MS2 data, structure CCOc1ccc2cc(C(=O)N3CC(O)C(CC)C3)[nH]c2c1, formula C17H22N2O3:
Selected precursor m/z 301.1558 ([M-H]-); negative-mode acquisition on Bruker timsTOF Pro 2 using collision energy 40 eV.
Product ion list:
strong (>30%): 131.0374 [C8H5NO-] 188.0596 [C10H8N2O2-]
medium (5-30%): 130.0307 [C8H4NO-] 144.0450 [C9H6NO-] 158.0240 [C9H4NO2-] 187.0510 [C10H7N2O2-] 225.0685 [C13H9N2O2-] 253.1004 272.1177 [C15H16N2O3-]
weak (<5%): 174.0429 [C9H6N2O2-] 216.0570 217.0973 [C12H13N2O2-]
